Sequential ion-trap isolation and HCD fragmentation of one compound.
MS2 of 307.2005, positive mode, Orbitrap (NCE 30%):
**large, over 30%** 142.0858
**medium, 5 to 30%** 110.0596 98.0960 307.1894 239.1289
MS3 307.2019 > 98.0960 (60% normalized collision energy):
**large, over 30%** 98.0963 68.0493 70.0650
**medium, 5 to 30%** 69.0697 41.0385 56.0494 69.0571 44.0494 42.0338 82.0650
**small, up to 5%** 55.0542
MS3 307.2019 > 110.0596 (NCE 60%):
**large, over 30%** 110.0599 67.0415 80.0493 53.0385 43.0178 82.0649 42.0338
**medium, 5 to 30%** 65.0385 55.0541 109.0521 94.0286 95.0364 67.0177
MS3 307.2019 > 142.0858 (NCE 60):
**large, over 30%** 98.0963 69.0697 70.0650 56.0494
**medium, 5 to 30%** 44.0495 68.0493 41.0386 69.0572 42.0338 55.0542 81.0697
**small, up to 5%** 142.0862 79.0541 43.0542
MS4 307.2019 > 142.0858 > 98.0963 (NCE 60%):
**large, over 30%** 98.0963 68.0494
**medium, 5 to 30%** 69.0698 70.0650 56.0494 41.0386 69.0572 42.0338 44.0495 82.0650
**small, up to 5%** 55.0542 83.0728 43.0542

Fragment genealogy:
C17H27N2O3+ -(C11H15NO3)-> C6H12N+
C17H27N2O3+ -(C11H19NO2)-> C6H8NO+
C17H27N2O3+ -(C10H15NO)-> C7H12NO2+ -(CO2)-> C6H12N+
- Give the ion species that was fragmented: [M+H]+
- From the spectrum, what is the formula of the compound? C17H26N2O3
- Report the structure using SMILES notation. Cc1cnccc1OCC1CCN(C(=O)OC(C)(C)C)CC1
